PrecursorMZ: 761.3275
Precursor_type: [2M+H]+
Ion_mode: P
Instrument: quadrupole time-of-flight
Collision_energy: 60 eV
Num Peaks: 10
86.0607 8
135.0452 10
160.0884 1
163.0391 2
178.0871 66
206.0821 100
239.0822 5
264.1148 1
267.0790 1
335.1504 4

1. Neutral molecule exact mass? 380.1597
2. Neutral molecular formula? C19H20N6O3
3. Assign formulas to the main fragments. 206.0821 C11H12NO3+; 178.0871 C10H12NO2+; 135.0452 C8H7O2+; 86.0607 C4H8NO+
4. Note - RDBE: 13
5. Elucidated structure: Cc1nnnn1-c1cccc(NC(=O)c2ccccc2OCC(=O)N(C)C)c1
6. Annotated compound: 2-[(dimethylcarbamoyl)methoxy]-N-[3-(5-methyl-1H-1,2,3,4-tetrazol-1-yl)phenyl]benzamide
